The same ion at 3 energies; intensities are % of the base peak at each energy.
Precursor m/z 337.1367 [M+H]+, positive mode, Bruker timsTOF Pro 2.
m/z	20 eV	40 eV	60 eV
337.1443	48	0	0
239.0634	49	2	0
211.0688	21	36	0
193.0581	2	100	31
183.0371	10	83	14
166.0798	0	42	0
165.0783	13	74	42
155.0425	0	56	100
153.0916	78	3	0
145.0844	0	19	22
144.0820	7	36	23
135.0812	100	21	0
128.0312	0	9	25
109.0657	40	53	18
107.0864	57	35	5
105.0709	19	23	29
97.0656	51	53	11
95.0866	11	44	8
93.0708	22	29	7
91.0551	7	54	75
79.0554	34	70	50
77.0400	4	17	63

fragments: 239.0634 C11H9F2N2O2+, 211.0688 C10H9F2N2O+, 193.0581 C10H7F2N2+, 183.0371 C8H5F2N2O+, 165.0783 C9H11NO2+, 155.0425 C7H5F2N2+, 153.0916 C9H13O2+, 128.0312 C6H4F2N+
formula: C17H18F2N2O3
smiles: O=C1CN(C(=O)C2CC2C2CCOCC2)c2cc(F)c(F)cc2N1
name: rac-6,7-difluoro-4-[(1R,2S)-2-(oxan-4-yl)cyclopropanecarbonyl]-1,2,3,4-tetrahydroquinoxalin-2-one
